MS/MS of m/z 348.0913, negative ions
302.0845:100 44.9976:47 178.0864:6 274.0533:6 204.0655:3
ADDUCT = [M+HCOO]-
FORMULA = C16H17NO3S
PRECURSOR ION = C17H18NO5S-
FRAGMENTS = 302.0845 C16H16NO3S-; 274.0533 C14H12NO3S-
SMILES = O=C(Cc1cccs1)NCC1(O)CCOc2ccccc21
INSTRUMENT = Orbitrap ID-X
COLLISION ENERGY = NCE 20
